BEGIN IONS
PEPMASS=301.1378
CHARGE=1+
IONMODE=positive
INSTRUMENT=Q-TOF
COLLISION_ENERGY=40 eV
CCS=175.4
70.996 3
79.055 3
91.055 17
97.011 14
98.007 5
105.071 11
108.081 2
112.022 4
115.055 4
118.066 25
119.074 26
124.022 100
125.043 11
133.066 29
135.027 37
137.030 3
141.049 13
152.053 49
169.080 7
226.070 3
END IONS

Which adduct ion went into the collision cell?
[M+H]+
Molecular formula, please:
C17H20N2OS
Putative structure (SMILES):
OC1Cc2ccccc2C1NCc1cnc(C2CCC2)s1
